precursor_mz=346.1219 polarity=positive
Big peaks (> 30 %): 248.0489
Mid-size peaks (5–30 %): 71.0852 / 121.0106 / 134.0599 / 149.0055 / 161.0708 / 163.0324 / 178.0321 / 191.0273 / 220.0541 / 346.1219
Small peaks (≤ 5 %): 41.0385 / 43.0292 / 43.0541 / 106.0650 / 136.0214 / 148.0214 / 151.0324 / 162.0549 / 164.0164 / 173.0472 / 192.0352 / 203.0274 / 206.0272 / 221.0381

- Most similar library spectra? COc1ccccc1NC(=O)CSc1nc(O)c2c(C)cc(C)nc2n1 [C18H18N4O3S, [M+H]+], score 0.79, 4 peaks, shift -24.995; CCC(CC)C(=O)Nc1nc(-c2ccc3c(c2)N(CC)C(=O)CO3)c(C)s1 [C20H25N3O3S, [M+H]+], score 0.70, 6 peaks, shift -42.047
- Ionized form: [M+H]+
- Which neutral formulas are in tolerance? C17H19N3O3S (-0.3 ppm), C13H23F3NO2PS (+2.0 ppm), C25H15NO (-2.1 ppm), C10H19N9OS2 (-2.2 ppm), C10H16FN9O2S (+4.2 ppm); 37 CHNOPSFCl formulas within 5 ppm
- Empirical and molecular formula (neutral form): C17H19N3O3S
- Peak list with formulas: 248.0489 C11H10N3O2S+; 220.0541 C10H10N3OS+; 191.0273 C9H7N2OS+; 178.0321 C9H8NOS+; 164.0164 C8H6NOS+; 163.0324 C8H7N2S+; 134.0599 C8H8NO+; 71.0852 C5H11+
- Product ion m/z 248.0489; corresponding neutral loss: C6H10O
- SMILES: CCC(CC)C(=O)Nc1nc(-c2ccc3c(c2)NC(=O)CO3)cs1
- MS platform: Orbitrap ID-X, MSn scans merged into one pseudo-MS2
- CE: stepped or merged NCE 20/30/40/60
